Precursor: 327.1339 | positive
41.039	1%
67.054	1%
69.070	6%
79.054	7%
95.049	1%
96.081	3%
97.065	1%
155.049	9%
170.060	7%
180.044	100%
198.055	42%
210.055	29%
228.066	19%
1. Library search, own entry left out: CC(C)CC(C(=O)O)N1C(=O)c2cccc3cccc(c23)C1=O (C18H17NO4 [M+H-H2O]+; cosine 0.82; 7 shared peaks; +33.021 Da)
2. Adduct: [M+H]+
3. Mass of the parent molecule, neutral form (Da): 326.1267
4. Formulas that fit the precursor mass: C18H18N2O4 (-0.1 ppm), C13H19ClN6O2 (+2.5 ppm), C11H20F6N2S (+4.6 ppm), C11H15FN8O3 (+4.6 ppm); 26 CHNOPSFCl formulas within 5 ppm
5. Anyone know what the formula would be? C18H18N2O4
6. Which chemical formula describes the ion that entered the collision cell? C18H19N2O4+
7. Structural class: Organoheterocyclic compounds > Isoquinolines and derivatives > Isoquinolones and derivatives
8. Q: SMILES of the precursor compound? O=C(CCCCCN1C(=O)c2cccc3cccc(c23)C1=O)NO
9. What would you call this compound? scriptaid
10. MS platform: Orbitrap ID-X
11. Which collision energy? NCE 60%
